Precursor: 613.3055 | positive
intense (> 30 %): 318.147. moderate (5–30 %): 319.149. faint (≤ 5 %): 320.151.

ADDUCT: [2M+Na]+
FORMULA: C19H21NO2
INSTRUMENT: Bruker timsTOF Pro 2
COLLISION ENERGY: 40 eV
CCS: 241.6
